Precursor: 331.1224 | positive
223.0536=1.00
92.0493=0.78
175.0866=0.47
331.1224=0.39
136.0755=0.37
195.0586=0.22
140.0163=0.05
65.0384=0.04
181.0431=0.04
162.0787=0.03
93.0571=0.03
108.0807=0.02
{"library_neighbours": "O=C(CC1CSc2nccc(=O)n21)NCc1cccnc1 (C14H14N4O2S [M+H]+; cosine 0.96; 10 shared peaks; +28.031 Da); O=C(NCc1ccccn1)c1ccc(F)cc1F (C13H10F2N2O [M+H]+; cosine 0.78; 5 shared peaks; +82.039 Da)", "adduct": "[M+H]+", "candidate_formulas": "C16H18N4O2S (+0.2 ppm), C9H18N10S2 (-1.8 ppm), C14H20FN2O4P (+2.0 ppm), C12H21ClF2N2O4 (-2.0 ppm); 33 CHNOPSFCl formulas within 5 ppm", "formula": "C16H18N4O2S", "smiles": "CCc1cc(=O)n2c(n1)SCC2CC(=O)NCc1ccncc1", "instrument": "Orbitrap ID-X", "collision_energy": "merged NCE 20/30/60"}
